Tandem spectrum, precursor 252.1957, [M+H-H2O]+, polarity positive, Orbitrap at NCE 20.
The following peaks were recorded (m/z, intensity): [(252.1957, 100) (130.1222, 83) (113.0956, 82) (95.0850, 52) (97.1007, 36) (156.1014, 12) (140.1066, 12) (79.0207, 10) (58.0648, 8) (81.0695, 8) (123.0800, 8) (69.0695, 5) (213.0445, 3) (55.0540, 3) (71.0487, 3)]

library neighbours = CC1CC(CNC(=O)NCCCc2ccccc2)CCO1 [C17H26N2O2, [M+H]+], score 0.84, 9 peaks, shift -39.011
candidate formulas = C15H27NO3 (-0.4 ppm)
formula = C15H27NO3
smiles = CC(NC(=O)CC1(O)CCCCC1)C1CCOCC1
